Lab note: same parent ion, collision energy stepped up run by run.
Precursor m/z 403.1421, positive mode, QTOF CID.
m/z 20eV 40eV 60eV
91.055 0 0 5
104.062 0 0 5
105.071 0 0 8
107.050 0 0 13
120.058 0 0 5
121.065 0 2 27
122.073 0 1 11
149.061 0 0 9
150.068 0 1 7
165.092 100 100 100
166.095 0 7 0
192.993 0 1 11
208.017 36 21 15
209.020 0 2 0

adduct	[M+H]+
formula	C21H23ClN2O4
name	6-chloro-N-[(4,5-dimethoxy-2-methylphenyl)methyl]-5-methoxy-N-methyl-1H-indole-3-carboxamide
smiles	COc1cc2c(C(=O)N(C)Cc3cc(OC)c(OC)cc3C)c[nH]c2cc1Cl
